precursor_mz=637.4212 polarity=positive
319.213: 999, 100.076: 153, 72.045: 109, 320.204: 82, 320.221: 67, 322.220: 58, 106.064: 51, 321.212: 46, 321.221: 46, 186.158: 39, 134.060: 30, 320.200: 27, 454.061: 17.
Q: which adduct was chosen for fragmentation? [2M+H]+
Calc. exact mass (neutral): 318.2056
Anyone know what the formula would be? C17H26N4O2
Identify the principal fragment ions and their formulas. 319.213 C17H27N4O2+, 100.076 C5H10NO+, 72.045 C3H6NO+
Does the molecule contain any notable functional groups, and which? amide; urea; pyridine; piperazine
Report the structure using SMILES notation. CCN(CC)C(=O)N1CCN(C(=O)C(C)c2cccnc2)CC1
Instrument: Bruker timsTOF Pro 2
Which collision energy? stepped 20/40/60 eV
Collision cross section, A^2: 244.2
